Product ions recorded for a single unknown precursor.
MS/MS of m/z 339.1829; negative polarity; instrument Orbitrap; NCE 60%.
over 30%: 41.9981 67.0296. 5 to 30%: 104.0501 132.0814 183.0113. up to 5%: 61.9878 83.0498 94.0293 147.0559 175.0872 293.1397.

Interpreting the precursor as [M-H]- gives M = 339.1829 + 1.0073, i.e. 340.1902 Da.
Even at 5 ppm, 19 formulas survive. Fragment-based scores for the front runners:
C19H24N4O2 +0.7 ppm, 96%
C16H25FN4O3 -2.6 ppm, 96%
C17H29N2O3P -4.1 ppm, 96%
C18H29ClN2O2 -4.6 ppm, 95%
Result: C19H24N4O2 (+0.7 ppm, RDBE 10). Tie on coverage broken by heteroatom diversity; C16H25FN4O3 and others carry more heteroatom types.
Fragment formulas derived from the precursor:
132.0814 C9H10N-, loss of C10H13N3O2
104.0501 C7H6N-, loss of C12H17N3O2
83.0498 C5H7O-, loss of C14H16N4O
67.0296 C3H3N2-, loss of C16H20N2O2
41.9981 CNO-, loss of C18H23N3O; cyanate
These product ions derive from C1C(Cn2cccn2)CC(NC(=O)c2ccc(C3CCC3)nc2)C1O, molecular formula C19H24N4O2.
